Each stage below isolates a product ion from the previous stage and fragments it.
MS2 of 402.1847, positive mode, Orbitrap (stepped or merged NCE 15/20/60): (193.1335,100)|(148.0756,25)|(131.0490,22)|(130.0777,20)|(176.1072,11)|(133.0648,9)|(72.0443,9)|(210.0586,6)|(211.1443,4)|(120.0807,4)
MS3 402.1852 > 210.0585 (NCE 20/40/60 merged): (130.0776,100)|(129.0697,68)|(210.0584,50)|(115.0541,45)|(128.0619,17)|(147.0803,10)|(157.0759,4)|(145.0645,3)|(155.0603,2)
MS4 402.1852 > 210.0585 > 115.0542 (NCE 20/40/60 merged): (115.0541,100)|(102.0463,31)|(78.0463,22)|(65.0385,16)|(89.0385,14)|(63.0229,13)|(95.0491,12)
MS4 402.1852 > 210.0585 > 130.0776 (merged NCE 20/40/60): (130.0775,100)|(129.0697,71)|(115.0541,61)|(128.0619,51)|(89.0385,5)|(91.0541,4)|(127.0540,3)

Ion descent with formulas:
C21H28N3O3S+ -(C11H16N2O)-> C10H12NO2S+ -(CH5NO2S)-> C9H7+
C21H28N3O3S+ -(C11H16N2O)-> C10H12NO2S+ -(H2NO2S)-> C10H10+
What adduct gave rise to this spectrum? [M+H]+
Suggest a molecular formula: C21H27N3O3S
Candidate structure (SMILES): S(N)(=O)(=O)c1ccc2c(c1)C(NCCc1cccc(C(=O)N(C)C)c1)CCC2
